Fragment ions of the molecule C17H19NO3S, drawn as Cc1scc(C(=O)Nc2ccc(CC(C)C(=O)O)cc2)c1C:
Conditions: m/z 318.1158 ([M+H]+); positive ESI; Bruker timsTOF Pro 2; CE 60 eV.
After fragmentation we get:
s (>30%): 111.0265,139.0217 | m (5-30%): 77.0383,79.0538,105.0700,113.0420,115.0546,117.0598,132.0810 | w (<5%): 65.0382,67.0542,82.9949,85.0100,91.0539,94.0653,97.0107,98.0181,107.0493,132.0449
Collision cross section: 179.9
